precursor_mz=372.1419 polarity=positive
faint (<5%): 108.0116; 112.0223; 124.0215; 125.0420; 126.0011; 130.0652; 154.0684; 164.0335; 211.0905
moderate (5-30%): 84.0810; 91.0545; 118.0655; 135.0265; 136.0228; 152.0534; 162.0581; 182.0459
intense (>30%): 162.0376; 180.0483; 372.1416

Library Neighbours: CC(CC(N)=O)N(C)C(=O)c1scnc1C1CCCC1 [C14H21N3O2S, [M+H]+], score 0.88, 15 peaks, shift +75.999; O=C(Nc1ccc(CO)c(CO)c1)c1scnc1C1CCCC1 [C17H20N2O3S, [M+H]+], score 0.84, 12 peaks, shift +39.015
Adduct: [M+H]+
Candidate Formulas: C15H25Cl2F2N3O (+0.9 ppm), C16H25N3O3S2 (+2.4 ppm), C15H27ClFNO4S (+3.5 ppm), C15H24F3NO4S (-8.6 ppm), C14H24F3N3OS2 (+9.0 ppm); 88 CHNOPSFCl formulas within 10 ppm
Formula: C16H25N3O3S2
Fragments: 180.0483 C9H10NOS+, 162.0376 C9H8NS+, 136.0228 C7H6NS+, 135.0265 C8H7S+, 84.0810 C5H10N+
Diagnostic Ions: 84.0810 = tetrahydropyridinium (piperidine type)
Rdbe: 6
Name: 4-cyclopentyl-N-(1-methanesulfonylpiperidin-4-yl)-N-methyl-1,3-thiazole-5-carboxamide
Smiles: CN(C(=O)c1scnc1C1CCCC1)C1CCN(S(C)(=O)=O)CC1
Instrument: Bruker timsTOF Pro 2
Collision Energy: stepped 20/40/60 eV
Ccs: 179.2
